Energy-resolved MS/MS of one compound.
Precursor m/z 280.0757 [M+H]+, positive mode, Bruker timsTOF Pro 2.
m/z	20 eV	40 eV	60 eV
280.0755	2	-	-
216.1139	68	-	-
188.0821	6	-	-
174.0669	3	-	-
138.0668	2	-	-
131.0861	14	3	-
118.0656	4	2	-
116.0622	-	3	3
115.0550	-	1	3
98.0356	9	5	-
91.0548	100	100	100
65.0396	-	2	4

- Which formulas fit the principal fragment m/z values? 91.0548 C7H7+
- MolecularFormula: C12H13N3O3S
- SMILES: O=c1[nH]nc(S(=O)(=O)Cc2ccccc2)n1CC=C
